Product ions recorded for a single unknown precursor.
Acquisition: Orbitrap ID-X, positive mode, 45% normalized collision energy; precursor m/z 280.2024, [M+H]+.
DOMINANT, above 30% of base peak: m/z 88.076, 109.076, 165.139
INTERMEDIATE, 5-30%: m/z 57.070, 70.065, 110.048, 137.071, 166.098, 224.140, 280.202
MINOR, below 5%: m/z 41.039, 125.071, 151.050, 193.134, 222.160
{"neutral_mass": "279.1947", "precursor_ion": "C15H26N3O2+", "fragments": "224.140 C11H18N3O2+; 166.098 C8H12N3O+; 165.139 C10H17N2+; 137.071 C7H9N2O+; 109.076 C6H9N2+; 88.076 C4H10NO+; 70.065 C4H8N+; 57.070 C4H9+", "neutral_losses": "C4H8 (butene) to 224.140", "diagnostic_ions": "57.070 = butyl cation", "formula": "C15H25N3O2", "rdbe": "5", "groups": "amide; alcohol; pyrazole", "smiles": "N1(C(=O)Cc2c(C)nn(CC(C)C)c2C)CC(C)(O)C1"}
